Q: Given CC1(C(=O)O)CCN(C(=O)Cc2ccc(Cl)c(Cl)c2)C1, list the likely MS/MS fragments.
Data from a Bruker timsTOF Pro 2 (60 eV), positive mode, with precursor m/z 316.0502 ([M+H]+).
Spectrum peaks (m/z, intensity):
strong (>30%): 158.9774
medium (5-30%): 84.0815 89.0391 123.0006 124.0080
weak (<5%): 82.0657 99.0004 132.9616
CCS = 171.8
